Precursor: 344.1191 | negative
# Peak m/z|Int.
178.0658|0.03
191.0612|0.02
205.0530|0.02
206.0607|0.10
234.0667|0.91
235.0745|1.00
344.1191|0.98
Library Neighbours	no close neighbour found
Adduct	[M-H]-
Formula	C21H16FN3O
Fragments	235.0745 C14H9N3O-; 234.0667 C14H8N3O-
Smiles	Fc1ccc(COc2cccc(-c3[nH]ncc3-c3ccncc3)c2)cc1
Name	LolCDE-IN-1
Instrument	Orbitrap ID-X
Collision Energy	NCE 20/30/60 merged
